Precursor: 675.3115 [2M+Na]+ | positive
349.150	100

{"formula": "C15H18N8O", "precursor_ion": "C30H36N16NaO2+", "instrument": "Bruker timsTOF Pro 2", "collision_energy": "20 eV", "ccs": "250.0"}
